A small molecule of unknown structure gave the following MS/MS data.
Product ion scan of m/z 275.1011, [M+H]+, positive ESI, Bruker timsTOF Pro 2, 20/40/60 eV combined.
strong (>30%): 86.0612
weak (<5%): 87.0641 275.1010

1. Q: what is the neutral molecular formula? C12H13F3N2O2
2. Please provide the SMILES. O=C(Nc1cccc(C(F)(F)F)c1)C1COCCN1
3. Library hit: N-[3-(trifluoromethyl)phenyl]morpholine-3-carboxamide
